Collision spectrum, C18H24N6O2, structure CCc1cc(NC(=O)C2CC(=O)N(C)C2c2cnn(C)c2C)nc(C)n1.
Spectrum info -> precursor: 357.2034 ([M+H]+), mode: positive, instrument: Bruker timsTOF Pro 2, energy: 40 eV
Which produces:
123.0560 5
135.0923 5
138.1034 20
139.0874 3
149.0592 5
164.0828 100
192.1137 5
194.1293 5
220.1080 2
Ion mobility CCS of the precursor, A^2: 194.7
